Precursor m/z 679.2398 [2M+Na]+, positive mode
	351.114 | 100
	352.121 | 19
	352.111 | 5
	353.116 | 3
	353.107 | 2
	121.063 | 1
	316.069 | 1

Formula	C15H21FN2O3S
Smiles	O=S(=O)(NC1CC1)C1CCN(Cc2ccc(OC)c(F)c2)C1
Instrument	Bruker timsTOF Pro 2
Collision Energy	stepped 20/40/60 eV
Ccs	235.2
